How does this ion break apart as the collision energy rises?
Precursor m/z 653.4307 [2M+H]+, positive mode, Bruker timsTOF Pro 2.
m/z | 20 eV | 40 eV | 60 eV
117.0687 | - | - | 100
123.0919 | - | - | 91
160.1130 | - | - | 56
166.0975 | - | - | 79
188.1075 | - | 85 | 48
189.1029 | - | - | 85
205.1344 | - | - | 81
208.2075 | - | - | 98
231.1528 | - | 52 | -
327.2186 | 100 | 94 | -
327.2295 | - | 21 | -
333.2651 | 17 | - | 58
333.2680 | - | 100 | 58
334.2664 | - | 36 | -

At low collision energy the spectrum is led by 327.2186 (C19H27N4O+); at high energy, 117.0687 (C9H9+) takes over.
What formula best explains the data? C19H26N4O. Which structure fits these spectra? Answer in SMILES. Cc1c(C(C)NC(=O)N2CCC(c3ccccc3)C2C)cnn1C.
